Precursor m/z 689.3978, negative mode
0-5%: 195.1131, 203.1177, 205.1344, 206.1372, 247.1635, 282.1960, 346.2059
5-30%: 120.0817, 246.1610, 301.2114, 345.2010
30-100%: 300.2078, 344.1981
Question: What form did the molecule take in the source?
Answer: [2M-H]-
Question: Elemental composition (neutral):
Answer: C19H27N3O3
Question: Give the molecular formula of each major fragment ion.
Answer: 344.1981 C19H26N3O3-, 300.2078 C18H26N3O-, 246.1610 C14H20N3O-
Question: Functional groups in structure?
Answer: carboxylic acid, amide, tertiary amine, benzene ring, piperazine
Question: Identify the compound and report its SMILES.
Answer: Cc1cccc(NC(=O)CN2CCN(C(C(=O)O)C3CC3)CC2)c1C
Question: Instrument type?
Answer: Bruker timsTOF Pro 2
Question: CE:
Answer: 60 eV
Question: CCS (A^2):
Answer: 264.3
